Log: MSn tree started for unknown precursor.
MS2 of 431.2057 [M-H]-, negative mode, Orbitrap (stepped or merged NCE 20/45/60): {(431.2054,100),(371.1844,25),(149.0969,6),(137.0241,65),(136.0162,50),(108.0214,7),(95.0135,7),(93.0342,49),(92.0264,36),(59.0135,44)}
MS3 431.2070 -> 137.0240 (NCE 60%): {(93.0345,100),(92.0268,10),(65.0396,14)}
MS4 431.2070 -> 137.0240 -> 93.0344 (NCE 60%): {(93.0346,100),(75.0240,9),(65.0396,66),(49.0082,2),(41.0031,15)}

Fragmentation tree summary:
C24H31O7- -(C17H26O4)-> C7H5O3- -(CO2)-> C6H5O-
FORMULA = C24H32O7
SMILES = CC(=O)OC1CC(O)(C(C)C)C2C(OC(=O)c3ccc(O)cc3)CC3(C)OC3CC12C
